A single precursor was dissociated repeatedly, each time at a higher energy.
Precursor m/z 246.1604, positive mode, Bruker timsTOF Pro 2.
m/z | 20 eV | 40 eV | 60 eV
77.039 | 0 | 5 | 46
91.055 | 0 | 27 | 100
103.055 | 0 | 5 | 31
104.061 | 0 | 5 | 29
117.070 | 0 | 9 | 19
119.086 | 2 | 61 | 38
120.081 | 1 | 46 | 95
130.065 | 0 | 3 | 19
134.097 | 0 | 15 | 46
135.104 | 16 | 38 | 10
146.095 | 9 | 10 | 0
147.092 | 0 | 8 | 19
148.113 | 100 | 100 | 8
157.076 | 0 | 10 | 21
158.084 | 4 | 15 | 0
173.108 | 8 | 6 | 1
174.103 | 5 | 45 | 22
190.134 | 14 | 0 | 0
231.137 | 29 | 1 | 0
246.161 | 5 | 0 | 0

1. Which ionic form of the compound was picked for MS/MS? [M+H]+
2. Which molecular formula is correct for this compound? C14H19N3O
3. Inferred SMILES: CCc1nc(CNc2c(C)cc(C)cc2C)no1
